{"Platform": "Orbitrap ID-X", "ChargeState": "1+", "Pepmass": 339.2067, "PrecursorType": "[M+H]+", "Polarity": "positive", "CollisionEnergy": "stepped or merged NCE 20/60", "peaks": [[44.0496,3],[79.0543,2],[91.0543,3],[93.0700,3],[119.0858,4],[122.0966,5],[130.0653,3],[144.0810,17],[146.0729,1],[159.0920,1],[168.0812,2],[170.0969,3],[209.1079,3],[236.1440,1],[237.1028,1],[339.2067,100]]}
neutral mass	338.1994
candidate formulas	C21H26N2O2 (0.0 ppm), C11H24F2N8O2 (+1.2 ppm), C18H27FN2O3 (-3.4 ppm), C14H23FN8O (+4.5 ppm), C19H31O3P (-4.9 ppm); 14 CHNOPSFCl formulas within 5 ppm
formula	C21H26N2O2
fragments	144.0810 C10H10N+, 130.0653 C9H8N+, 122.0966 C8H12N+, 119.0858 C9H11+, 44.0496 C2H6N+
class	Ibogan-type alkaloids
np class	Alkaloids; Tryptophan alkaloids; Iboga type
smiles	CCC1CC2CN3CCc4c([nH]c5ccccc45)C(C(=O)OC)(C2)C13
name	Coronaridine
